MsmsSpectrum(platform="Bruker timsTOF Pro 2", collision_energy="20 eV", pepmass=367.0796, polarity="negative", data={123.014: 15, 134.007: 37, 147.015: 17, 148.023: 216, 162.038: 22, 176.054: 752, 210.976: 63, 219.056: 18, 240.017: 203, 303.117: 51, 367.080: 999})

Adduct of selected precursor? [M-H]-
Monoisotopic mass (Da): 368.0864
Which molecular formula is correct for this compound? C16H20N2O4S2
What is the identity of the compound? 2-[(1,3-benzothiazol-2-yl)methanesulfonyl]-N-[(oxolan-2-yl)methyl]propanamide
Structure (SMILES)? S(=O)(=O)(Cc1nc2ccccc2s1)C(C)C(=O)NCC1CCCO1
